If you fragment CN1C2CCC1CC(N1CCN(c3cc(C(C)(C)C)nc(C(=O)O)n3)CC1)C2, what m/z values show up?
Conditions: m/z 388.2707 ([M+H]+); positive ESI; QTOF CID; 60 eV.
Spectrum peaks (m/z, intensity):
mz_array = [124.1128,96.0813,178.1350,98.0968,163.1119,204.1505,221.1767,247.1926]
intensity_array = [100,85,48,20,12,11,10,10]
ion = ["C8H14N+","C6H10N+","C10H16N3+","C6H12N+","","C12H18N3+","C12H21N4+","C14H23N4+"]
CCS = 196.6
